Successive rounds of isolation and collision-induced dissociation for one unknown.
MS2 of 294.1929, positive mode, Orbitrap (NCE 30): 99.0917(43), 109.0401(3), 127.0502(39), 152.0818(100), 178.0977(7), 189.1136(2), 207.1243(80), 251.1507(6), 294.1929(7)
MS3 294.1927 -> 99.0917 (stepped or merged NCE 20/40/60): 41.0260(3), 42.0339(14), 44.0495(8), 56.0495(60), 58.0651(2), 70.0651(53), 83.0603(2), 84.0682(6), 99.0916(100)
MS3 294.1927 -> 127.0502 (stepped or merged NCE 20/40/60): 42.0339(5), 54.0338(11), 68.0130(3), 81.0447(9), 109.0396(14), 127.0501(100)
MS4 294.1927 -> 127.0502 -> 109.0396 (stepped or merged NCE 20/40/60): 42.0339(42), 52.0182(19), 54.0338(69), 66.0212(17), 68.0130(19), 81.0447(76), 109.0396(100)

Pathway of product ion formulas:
C14H24N5O2+ -(C9H13N3O2)-> C5H11N2+
Anyone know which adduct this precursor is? [M+H]+. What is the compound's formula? C14H23N5O2. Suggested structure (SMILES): CC(C)NC(=O)CN1CCN(C(=O)c2cn(C)cn2)CC1.
